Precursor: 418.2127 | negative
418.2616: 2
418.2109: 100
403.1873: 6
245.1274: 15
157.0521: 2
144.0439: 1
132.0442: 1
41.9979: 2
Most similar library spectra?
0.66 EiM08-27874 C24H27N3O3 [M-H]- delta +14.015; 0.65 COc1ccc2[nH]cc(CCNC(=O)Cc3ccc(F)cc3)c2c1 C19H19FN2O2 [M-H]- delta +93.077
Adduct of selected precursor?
[M-H]-
Anyone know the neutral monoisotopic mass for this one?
419.2209
Molecular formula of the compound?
C25H29N3O3
Mass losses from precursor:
CH3 (a methyl radical) to 403.1873
Ontology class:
Carboxylic acids and derivatives
Putative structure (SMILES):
COc1ccc2[nH]cc(CCNC(=O)C(CC(C)C)N3Cc4ccccc4C3=O)c2c1
What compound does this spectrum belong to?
EiM08-27871
MS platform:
Orbitrap ID-X
CE:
NCE 20%
